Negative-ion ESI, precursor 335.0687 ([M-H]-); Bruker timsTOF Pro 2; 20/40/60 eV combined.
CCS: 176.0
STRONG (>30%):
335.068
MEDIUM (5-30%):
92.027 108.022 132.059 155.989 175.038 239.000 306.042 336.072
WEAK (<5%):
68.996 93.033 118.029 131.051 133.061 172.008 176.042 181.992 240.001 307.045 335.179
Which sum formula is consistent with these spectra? C13H15F3N2O3S. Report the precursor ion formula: C13H14F3N2O3S-. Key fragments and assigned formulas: 306.042 C12H11F3NO3S-; 239.000 C8H6F3O3S-; 175.038 C8H6F3O-; 92.027 C6H4O-. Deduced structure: O=S(=O)(NC1C2CNCC21)c1ccc(OCC(F)(F)F)cc1.
